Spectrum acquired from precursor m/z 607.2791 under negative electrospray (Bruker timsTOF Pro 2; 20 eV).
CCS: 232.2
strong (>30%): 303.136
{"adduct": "[2M-H]-", "formula": "C16H20N2O4", "precursor_ion": "C32H39N4O8-", "fragments": "303.136 C16H19N2O4-"}
